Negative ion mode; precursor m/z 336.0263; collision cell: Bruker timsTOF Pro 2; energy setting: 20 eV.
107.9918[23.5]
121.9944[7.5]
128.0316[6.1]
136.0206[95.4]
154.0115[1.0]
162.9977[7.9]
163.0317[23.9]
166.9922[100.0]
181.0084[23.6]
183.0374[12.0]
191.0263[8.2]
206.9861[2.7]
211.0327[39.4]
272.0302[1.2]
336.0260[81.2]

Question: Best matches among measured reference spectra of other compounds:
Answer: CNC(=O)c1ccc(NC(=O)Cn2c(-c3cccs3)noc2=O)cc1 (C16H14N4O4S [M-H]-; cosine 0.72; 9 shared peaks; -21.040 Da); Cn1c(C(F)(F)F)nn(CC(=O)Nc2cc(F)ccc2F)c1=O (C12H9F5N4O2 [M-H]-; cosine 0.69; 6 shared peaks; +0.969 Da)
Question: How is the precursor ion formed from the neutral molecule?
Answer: [M-H]-
Question: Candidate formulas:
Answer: C14H9F2N3O3S (+0.9 ppm), C9H4F5N7O2 (-3.2 ppm), C15H12ClNO6 (-5.2 ppm), C9H15F3NO5PS (-7.4 ppm), C12H13ClFNO7 (-8.5 ppm); 105 CHNOPSFCl formulas within 10 ppm
Question: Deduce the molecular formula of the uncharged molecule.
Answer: C14H9F2N3O3S
Question: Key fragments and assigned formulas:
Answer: 166.9922 C6H3N2O2S-; 162.9977 C7H3N2OS-; 136.0206 C7H3FNO-; 128.0316 C6H4F2N-; 121.9944 C5H2N2S-
Question: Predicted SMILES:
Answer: O=C(Cn1c(-c2cccs2)noc1=O)Nc1ccc(F)cc1F
Question: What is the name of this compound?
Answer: N-(2,4-difluorophenyl)-2-[5-oxo-3-(thiophen-2-yl)-4,5-dihydro-1,2,4-oxadiazol-4-yl]acetamide
